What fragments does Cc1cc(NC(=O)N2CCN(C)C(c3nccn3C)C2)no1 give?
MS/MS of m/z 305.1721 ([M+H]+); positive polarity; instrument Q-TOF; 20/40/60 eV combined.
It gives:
69.9930 7
70.0659 13
83.0248 3
83.0609 100
97.0766 25
99.0923 90
125.0352 65
181.1089 3
181.1457 52
207.1247 7
223.1200 48
305.1729 27
CCS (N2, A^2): 167.1
